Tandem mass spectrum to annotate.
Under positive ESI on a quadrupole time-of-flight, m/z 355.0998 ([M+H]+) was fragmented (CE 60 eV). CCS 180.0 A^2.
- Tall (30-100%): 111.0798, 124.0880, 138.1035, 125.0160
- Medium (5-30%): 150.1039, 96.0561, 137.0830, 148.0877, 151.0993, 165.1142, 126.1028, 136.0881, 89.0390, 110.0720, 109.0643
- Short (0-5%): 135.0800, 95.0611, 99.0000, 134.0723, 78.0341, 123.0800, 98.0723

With [M+H]+ as the ion type, we get M = 355.0998 - 1.0073 = 354.0925.
Accurate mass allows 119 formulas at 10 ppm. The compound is C15H19ClN4O2S (+2.3 ppm, 8 rings plus double bonds).
Sub-formulas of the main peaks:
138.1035 C7H12N3+, loss of C8H8ClNO2S
137.0830 C6H9N4+, loss of C9H11ClO2S
125.0160 C7H6Cl+, loss of C8H14N4O2S; chlorobenzyl
124.0880 C6H10N3+, loss of C9H10ClNO2S
96.0561 C4H6N3+, loss of C11H14ClNO2S
Give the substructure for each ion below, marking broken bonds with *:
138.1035 *CCc1nc(CC)nn1C*
137.0830 *NC1CCc2nc(*)nn2C1
125.0160 *c1cccc(Cl)c1C
96.0561 *c1nc(CC)nn1*
Formula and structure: C15H19ClN4O2S; CCc1nc2n(n1)CC(NS(=O)(=O)c1cccc(Cl)c1C)CC2
The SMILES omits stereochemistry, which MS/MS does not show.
